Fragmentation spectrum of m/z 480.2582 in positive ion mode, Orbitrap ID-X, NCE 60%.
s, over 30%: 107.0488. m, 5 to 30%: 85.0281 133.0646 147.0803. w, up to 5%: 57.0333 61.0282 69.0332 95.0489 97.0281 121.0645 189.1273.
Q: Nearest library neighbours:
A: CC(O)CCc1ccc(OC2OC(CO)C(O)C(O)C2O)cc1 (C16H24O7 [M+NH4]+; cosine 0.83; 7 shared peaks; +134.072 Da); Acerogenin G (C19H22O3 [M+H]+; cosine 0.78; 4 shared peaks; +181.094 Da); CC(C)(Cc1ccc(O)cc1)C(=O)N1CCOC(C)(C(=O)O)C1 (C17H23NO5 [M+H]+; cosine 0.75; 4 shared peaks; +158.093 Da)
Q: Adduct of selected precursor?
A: [M+NH4]+
Q: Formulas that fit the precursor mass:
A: C20H41Cl2FN2O2S (-1.3 ppm), C25H34O8 (-2.1 ppm), C20H36FN4O3PS (+3.0 ppm); 87 CHNOPSFCl formulas within 5 ppm
Q: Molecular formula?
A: C25H34O8
Q: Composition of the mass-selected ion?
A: C25H38NO8+
Q: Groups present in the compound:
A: phenol, alcohol, glycoside, benzene ring
Q: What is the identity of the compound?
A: (2r,3r,4s,5s,6r)-2-[1,7-bis(4-hydroxyphenyl)heptan-3-yloxy]-6-(hydroxymethyl)oxane-3,4,5-triol
Q: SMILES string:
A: c1cc(CCC(CCCCc2ccc(O)cc2)OC2OC(CO)C(O)C(O)C2O)ccc1O
Q: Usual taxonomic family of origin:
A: Betulaceae
